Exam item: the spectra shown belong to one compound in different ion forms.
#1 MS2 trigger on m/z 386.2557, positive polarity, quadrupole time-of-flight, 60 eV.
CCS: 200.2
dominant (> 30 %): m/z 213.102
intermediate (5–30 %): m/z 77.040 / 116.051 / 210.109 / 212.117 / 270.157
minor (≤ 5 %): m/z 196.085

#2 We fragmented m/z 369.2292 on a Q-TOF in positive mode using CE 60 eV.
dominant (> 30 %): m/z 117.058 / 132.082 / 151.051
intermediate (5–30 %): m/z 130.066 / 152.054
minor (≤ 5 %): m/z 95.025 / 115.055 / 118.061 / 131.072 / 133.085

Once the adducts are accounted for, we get 368.2219 from 386.2557 as [M+NH4]+; 368.2219 from 369.2292 as [M+H]+.
Q: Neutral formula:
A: C21H28N4O2
Q: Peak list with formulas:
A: from the [M+NH4]+ precursor, 270.157 C16H20N3O+; 213.102 C13H13N2O+; 212.117 C13H14N3+; 116.051 C8H6N+; 77.040 C6H5+
Q: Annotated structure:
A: CCC(CC)N(C(=O)c1cc2n(n1)CCCO2)C1CCCc2cccnc21
